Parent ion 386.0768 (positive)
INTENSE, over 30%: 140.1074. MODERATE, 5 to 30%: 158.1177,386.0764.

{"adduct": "[M+H]+", "neutral_mass": "385.0689", "formula": "C17H21BrFNO3", "precursor_ion": "C17H22BrFNO3+", "fragments": "158.1177 C8H16NO2+; 140.1074 C8H14NO+", "groups": "carboxylic acid; amide; benzene ring; piperidine; aryl fluoride; aryl bromide", "smiles": "O=C(O)CCC1CCCN(C(=O)CCc2ccc(Br)cc2F)C1", "name": "3-{1-[3-(4-bromo-2-fluorophenyl)propanoyl]piperidin-3-yl}propanoic acid", "instrument": "Bruker timsTOF Pro 2", "collision_energy": "20 eV", "ccs": "173.0"}
